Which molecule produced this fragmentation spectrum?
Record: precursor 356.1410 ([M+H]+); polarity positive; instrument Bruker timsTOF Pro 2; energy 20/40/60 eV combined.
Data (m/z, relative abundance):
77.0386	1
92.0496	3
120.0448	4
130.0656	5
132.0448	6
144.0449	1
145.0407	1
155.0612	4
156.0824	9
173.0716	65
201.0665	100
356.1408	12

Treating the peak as [M+H]+ leaves a neutral of 356.1410 - 1.0073 = 355.1337 Da.
Accurate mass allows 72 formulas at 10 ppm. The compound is C19H18FN3O3 (+1.4 ppm, 12 rings plus double bonds).
Going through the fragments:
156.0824 C8H11FNO+, loss of C11H8N2O2
132.0448 C8H6NO+, loss of C11H13FN2O2
130.0656 C9H8N+, loss of C10H11FN2O3
Substructure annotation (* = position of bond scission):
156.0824 *NCCOc1ccccc1F
132.0448 *NCCOc1ccccc1*
Taken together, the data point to c12ccccc1c(=O)[nH]c(CCC(=O)NCCOc1ccccc1F)n2 (C19H18FN3O3).
